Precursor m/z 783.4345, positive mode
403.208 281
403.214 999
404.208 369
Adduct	[2M+Na]+
Formula	C22H28N4O2
Instrument	Bruker timsTOF Pro 2
Collision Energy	20 eV
Ccs	278.5
